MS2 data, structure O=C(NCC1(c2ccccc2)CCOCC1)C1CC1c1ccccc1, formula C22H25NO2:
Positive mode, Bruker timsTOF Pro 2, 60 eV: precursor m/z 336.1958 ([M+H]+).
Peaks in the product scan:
145.0643[3] "C10H9O+"
129.0693[7] "C10H9+"
127.0546[100] "C10H7+"
126.0469[4] "C10H6+"
117.0699[31] "C9H9+"
115.0545[45] "C9H7+"
91.0544[36] "C7H7+"
77.0388[5] "C6H5+"
Collision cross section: 184.8
